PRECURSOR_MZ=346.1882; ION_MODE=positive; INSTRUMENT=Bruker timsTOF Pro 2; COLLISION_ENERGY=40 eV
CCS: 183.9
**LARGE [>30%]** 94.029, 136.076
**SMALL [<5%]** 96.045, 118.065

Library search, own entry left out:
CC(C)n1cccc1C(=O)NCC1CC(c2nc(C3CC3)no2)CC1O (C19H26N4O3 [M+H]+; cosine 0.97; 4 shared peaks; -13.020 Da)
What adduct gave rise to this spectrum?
[M+H]+
Calculate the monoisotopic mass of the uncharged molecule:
345.1801
Anyone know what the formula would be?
C17H23N5O3
Formula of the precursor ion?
C17H24N5O3+
What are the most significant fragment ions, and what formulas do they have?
136.076 C8H10NO+, 94.029 C5H4NO+
Ring/double-bond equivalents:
9
Structure, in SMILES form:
CC(=O)NC1(c2nc(C)no2)CCN(C(=O)c2cccn2C(C)C)C1
